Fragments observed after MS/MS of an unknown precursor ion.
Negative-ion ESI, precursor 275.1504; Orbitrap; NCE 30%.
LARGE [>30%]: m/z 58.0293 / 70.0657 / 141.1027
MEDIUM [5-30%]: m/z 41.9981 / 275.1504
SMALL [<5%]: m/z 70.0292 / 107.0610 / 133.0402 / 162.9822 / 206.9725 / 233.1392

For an [M-H]- ion, the uncharged species has mass 275.1504 + 1.0073 = 276.1577 Da.
Candidate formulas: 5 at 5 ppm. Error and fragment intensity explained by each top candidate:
C9H21ClN8 -0.3 ppm, 46%
C9H20F4N4O +1.3 ppm, 58%
C13H24O6 +1.4 ppm, 1%
C14H20N4O2 -3.4 ppm, 97%
Scoring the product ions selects C14H20N4O2 (mass error -3.4 ppm, RDBE 7).
Subformula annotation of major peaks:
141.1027 C7H13N2O-, loss of C7H6N2O
70.0657 C4H8N-, loss of C10H11N3O2
70.0292 C3H4NO-, loss of C11H15N3O
58.0293 C2H4NO-, loss of C12H15N3O
41.9981 CNO-, loss of C13H19N3O; cyanate
Observed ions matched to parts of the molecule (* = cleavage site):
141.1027 *N1CCCN(C(C)=O)CC1
58.0293 *N(*)C(C)=O
These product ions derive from CC(=O)N1CCCN(C(=O)Nc2ccncc2C)CC1, molecular formula C14H20N4O2.
